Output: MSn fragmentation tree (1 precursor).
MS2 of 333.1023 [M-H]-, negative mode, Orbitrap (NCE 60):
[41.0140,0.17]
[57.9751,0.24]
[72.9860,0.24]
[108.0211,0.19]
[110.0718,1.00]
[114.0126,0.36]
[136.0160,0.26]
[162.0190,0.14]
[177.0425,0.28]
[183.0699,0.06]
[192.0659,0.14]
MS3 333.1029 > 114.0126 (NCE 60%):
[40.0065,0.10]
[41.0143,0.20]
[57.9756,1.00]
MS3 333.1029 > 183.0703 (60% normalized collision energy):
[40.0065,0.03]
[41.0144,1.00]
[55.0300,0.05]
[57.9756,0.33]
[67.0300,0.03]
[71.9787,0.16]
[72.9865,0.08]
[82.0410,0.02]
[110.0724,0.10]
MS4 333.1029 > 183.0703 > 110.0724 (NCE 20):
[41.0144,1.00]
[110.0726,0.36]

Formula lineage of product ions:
C15H17N4O3S- -(C12H13NO3)-> C3H4N3S-
C15H17N4O3S- -(C8H6O3)-> C7H11N4S-
{"formula": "C15H18N4O3S", "smiles": "COc1ccc(C(=O)N2CCN(c3nnc(C)s3)CC2)c(O)c1"}
